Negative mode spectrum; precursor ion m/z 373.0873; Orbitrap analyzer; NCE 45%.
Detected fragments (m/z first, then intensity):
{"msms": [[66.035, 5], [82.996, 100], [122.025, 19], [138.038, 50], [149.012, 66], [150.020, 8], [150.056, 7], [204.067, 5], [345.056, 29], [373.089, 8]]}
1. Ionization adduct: [M-H]-
2. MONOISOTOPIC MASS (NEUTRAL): 374.0936
3. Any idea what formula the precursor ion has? C18H17N2O5S-
4. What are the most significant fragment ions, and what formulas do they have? 149.012 C7H3NO3-, 138.038 C7H8NS-, 82.996 C4H3S-
5. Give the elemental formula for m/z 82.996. C4H3S-
6. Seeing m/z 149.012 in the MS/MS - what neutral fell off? C11H14NO2S
7. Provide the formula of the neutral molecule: C18H18N2O5S
8. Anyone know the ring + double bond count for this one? 11
9. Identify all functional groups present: amide, lactam, benzene ring, morpholine, thiophene
10. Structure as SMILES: O=C(Nc1ccc2c(c1)OCCO2)C1COCC(=O)N1Cc1cccs1
